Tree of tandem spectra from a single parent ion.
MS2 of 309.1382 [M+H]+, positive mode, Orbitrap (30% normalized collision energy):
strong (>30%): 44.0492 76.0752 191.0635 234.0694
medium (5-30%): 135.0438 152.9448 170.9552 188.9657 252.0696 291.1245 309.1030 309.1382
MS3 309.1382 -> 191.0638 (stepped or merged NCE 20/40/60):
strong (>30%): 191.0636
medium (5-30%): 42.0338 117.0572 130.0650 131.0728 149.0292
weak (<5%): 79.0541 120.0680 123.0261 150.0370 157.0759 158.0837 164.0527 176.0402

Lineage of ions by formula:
C14H21N4O2S+ -(C4H10N2O2)-> C10H11N2S+
Write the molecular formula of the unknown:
C14H20N4O2S
Suggested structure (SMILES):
COCCNC(=O)NCCc1ccc(-c2cnn(C)c2)s1
